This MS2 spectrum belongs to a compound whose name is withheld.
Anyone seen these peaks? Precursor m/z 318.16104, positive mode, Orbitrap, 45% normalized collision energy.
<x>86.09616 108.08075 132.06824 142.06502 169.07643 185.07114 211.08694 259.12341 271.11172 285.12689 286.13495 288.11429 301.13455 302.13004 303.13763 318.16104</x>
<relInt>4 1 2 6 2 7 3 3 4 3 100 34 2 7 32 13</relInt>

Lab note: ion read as [M+H]+, so M = 318.16104 - 1.0073 = 317.1538 Da.
Only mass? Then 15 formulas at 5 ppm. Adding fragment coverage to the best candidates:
C17H20FN3O2 -0.6 ppm, 98%
C8H22F2N7O2P -1.0 ppm, 98%
C20H19N3O +3.0 ppm, 100%
C10H17F2N9O +4.3 ppm, 100%
Fragment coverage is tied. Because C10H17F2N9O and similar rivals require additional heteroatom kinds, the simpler C20H19N3O is chosen (+3.0 ppm; RDBE 13).
Main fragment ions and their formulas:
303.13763 C19H17N3O+, loss of a methyl radical (CH3)
302.13004 C19H16N3O+, loss of CH4
288.11429 C18H14N3O+, loss of C2H6
286.13495 C19H16N3+, loss of methanol (CH4O)
285.12689 C19H15N3+, loss of CH5O
Product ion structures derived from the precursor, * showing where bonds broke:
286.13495 *c1cc(=C2C=c3ccccc3=N2)[nH]c1=Cc1[nH]c(C)cc1C
285.12689 *c1cc(=C2C=c3ccccc3=N2)[nH]c1=Cc1[nH]c(C)cc1C
The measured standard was Obatoclax (C20H19N3O), SMILES COc1cc(=C2C=c3ccccc3=N2)[nH]c1=Cc1[nH]c(C)cc1C.
Can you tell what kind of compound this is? Substituted pyrroles
